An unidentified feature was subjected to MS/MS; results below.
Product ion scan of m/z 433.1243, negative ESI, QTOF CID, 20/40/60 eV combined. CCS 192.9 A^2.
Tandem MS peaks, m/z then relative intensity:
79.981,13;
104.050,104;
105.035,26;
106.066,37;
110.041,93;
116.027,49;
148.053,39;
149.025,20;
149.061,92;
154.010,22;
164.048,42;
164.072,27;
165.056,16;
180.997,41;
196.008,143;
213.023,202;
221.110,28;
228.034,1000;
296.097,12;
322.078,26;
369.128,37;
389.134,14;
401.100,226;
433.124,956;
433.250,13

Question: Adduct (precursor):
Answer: [M-H]-
Question: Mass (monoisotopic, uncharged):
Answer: 434.1312
Question: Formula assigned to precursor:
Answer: C21H22FN2O5S-
Question: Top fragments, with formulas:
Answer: 401.100 C20H18FN2O4S-; 228.034 C9H10NO4S-; 213.023 C9H9O4S-; 180.997 C8H5O3S-; 149.061 C9H9O2-; 116.027 C8H4O-; 110.041 C6H5FN-; 104.050 C7H6N-
Question: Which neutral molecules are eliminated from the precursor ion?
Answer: CH4O (methanol) to 401.100
Question: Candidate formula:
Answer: C21H23FN2O5S
Question: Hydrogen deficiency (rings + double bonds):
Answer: 11
Question: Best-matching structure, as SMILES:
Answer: COC(=O)Cc1ccc(S(=O)(=O)N2CCC(C(=O)Nc3ccc(F)cc3)CC2)cc1
